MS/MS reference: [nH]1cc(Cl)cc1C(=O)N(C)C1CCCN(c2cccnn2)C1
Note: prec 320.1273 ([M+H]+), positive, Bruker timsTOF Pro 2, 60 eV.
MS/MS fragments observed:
**TALL (> 30 %)** 108.0559 [C5H6N3+], 120.0560 [C6H6N3+], 134.0717 [C7H8N3+], 162.1030 [C9H12N3+]
**MEDIUM (5–30 %)** 81.0453 [C4H5N2+], 94.0528 [C5H6N2+], 96.0560 [C4H6N3+], 99.9954 [C4H3ClN+], 107.0608 [C6H7N2+], 127.9900 [C5H3ClNO+], 133.0638
**SHORT (≤ 5 %)** 80.0500 [C5H6N+]
